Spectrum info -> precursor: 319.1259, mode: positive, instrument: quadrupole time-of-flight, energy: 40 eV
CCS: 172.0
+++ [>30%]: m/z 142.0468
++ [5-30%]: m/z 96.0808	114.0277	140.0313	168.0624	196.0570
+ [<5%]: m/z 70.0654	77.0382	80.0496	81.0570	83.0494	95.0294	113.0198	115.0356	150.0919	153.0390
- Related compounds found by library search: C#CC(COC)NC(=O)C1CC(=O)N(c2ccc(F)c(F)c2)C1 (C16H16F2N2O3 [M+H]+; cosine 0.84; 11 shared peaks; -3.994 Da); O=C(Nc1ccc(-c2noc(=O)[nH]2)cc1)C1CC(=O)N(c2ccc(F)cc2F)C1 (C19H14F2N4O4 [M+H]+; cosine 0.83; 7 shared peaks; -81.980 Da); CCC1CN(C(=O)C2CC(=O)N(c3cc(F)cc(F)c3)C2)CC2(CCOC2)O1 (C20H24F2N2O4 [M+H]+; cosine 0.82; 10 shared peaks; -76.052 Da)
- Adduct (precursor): [M+H]+
- neutral_monoisotopic_mass: 318.1180
- Empirical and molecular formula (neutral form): C17H16F2N2O2
- Any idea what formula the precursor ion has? C17H17F2N2O2+
- What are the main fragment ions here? 196.0570 C10H8F2NO+; 168.0624 C9H8F2N+; 142.0468 C7H6F2N+; 140.0313 C7H4F2N+; 115.0356 C6H5F2+; 114.0277 C6H4F2+; 96.0808 C6H10N+; 80.0496 C5H6N+
- Molecule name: N-cyclopropyl-1-(3,4-difluorophenyl)-5-oxo-N-(prop-2-yn-1-yl)pyrrolidine-3-carboxamide
- In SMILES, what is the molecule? C#CCN(C(=O)C1CC(=O)N(c2ccc(F)c(F)c2)C1)C1CC1
